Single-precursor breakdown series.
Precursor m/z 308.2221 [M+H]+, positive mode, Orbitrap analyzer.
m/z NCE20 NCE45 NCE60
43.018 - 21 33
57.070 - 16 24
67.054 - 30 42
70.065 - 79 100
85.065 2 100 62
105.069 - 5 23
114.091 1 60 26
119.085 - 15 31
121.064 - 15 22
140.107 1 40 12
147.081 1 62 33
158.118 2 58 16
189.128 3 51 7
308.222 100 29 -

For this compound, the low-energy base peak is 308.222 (C18H30NO3+) and the high-energy base peak is 70.065 (C4H8N+).
Q: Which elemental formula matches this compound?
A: C18H29NO3
Q: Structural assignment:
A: Cc1ccc(C(C)C)c(OCC(O)CNCC2CCCO2)c1
Q: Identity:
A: 1-(2-isopropyl-5-methylphenoxy)-3-[(tetrahydro-2-furanylmethyl)amino]-2-propanol
